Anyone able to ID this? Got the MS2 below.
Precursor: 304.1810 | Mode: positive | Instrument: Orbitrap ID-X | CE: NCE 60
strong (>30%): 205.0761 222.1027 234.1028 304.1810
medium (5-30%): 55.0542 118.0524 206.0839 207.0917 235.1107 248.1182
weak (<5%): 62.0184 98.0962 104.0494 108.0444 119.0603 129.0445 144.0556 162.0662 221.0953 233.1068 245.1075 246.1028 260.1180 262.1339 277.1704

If [M+H]+ is correct, the neutral compound is 304.1810 - 1.0073 = 303.1737 Da.
Formula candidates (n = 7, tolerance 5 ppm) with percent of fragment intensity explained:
C20H21N3 +0.6 ppm, 98%
C12H22F5N3 +1.1 ppm, 91%
C10H19F2N9 +1.9 ppm, 90%
We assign C20H21N3, which fits the MS/MS peaks best (+0.6 ppm; RDBE = 12).
Which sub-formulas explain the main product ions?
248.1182 C16H14N3+, loss of C4H8
234.1028 C15H12N3+, loss of C5H10
222.1027 C14H12N3+, loss of C6H10
205.0761 C14H9N2+, loss of C6H13N
55.0542 C4H7+, loss of C16H15N3
For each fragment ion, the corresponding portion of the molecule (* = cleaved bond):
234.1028 *CN(*)c1nc(-c2ccccc2)nc2ccccc12
222.1027 *N(*)c1nc(-c2ccccc2)nc2ccccc12
205.0761 *c1nc(-c2ccccc2)nc2ccccc12
Formula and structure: C20H21N3; c1cccc2c(N3CCCCC3C)nc(-c3ccccc3)nc12
